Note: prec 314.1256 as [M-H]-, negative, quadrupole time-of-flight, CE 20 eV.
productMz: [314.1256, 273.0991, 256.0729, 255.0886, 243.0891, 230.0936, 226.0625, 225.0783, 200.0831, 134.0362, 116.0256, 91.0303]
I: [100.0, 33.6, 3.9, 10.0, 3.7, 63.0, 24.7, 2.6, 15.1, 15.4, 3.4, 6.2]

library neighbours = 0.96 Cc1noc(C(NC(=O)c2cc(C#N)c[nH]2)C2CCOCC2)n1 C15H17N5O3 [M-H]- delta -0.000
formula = C15H17N5O3
fragments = 273.0991 C13H13N4O3-, 256.0729 C13H10N3O3-, 255.0886 C13H11N4O2-, 230.0936 C12H12N3O2-, 226.0625 C12H8N3O2-, 200.0831 C11H10N3O-, 134.0362 C6H4N3O-, 91.0303 C5H3N2-
neutral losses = C2H3N (acetonitrile) to 273.0991
groups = amide; nitrile
smiles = c1(C#N)ccc(C(=O)NC(c2nc(C)no2)C2CCOCC2)[nH]1
